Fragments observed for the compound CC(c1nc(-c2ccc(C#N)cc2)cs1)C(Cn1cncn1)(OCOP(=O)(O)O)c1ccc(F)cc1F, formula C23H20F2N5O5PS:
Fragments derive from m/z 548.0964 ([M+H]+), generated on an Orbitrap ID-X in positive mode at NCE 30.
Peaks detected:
m/z 84.0804 [7%] 130.0859 [22%] 147.1124 [46%] 213.0477 [13%] 227.0634 [22%] 351.0755 [100%] 420.1087 [12%] 450.1194 [4%]
